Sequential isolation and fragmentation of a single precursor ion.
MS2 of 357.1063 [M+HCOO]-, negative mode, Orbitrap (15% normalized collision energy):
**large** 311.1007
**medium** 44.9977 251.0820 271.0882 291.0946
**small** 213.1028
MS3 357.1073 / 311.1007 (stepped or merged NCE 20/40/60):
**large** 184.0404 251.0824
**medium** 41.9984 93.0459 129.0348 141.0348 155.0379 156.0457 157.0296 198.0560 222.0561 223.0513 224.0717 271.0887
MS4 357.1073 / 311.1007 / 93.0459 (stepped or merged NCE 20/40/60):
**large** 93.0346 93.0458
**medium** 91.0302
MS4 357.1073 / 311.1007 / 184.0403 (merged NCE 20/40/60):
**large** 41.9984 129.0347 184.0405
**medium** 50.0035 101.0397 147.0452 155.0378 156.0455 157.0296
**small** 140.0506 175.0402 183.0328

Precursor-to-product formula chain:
C16H16F3N2O4-, minus CH2O2 gives C15H14F3N2O2-, minus C10H9F3O2 gives C5H5N2-
1. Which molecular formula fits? C15H15F3N2O2
2. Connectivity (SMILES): N#CCCCNC(=O)C1Cc2ccccc2OC1C(F)(F)F
3. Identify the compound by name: rac-(2R,3R)-N-(3-cyanopropyl)-2-(trifluoromethyl)-3,4-dihydro-2H-1-benzopyran-3-carboxamide
